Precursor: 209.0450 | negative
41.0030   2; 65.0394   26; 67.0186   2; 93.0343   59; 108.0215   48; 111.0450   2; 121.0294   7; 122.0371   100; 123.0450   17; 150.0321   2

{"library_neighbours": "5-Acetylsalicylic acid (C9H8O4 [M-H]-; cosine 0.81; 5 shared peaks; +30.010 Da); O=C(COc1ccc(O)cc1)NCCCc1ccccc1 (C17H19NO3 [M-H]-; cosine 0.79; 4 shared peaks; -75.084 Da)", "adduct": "[M-H]-", "candidate_formulas": "C8H12F2O2S (-1.6 ppm), C10H10O5 (-2.6 ppm), C6H6F4N4 (-2.8 ppm); 5 CHNOPSFCl formulas within 5 ppm", "formula": "C10H10O5", "rdbe": "6", "class": "Benzoic acids and derivatives", "smiles": "CC1OC(=O)c2c(O)ccc(O)c2C1O", "instrument": "Orbitrap ID-X", "collision_energy": "NCE 60%"}
